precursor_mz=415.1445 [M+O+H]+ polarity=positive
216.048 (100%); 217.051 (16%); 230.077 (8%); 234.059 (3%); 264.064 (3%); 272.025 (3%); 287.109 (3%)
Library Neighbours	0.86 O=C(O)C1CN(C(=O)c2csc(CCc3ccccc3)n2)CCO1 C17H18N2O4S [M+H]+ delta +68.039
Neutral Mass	398.1413
Candidate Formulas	C20H20ClFN6 (+0.3 ppm), C17H20F6N2O2 (-1.5 ppm), C20H22N4O3S (+2.6 ppm), C21H23N2O4P (+6.9 ppm), C19H27Cl2F3O (+8.0 ppm); 148 CHNOPSFCl formulas within 10 ppm
Formula	C20H22N4O3S
Precursor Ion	C20H23N4O4S+
Smiles	CCc1nnc(C2CC(O)CN2C(=O)c2csc(CCc3ccccc3)n2)o1
Instrument	Bruker timsTOF Pro 2
Collision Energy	40 eV
Ccs	187.0
